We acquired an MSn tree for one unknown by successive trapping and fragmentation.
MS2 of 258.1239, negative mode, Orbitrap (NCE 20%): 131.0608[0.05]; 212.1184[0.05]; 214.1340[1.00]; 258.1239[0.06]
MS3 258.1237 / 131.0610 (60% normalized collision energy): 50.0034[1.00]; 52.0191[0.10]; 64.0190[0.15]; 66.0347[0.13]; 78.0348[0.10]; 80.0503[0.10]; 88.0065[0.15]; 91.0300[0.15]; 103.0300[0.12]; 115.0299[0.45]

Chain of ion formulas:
C14H16N3O2-, minus C6H9NO2 gives C8H7N2-
Ion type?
[M-H]-
Provide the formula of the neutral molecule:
C14H17N3O2
Structure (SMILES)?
CC(C)(C)c1cc(C(=O)O)nn1Cc1cccnc1
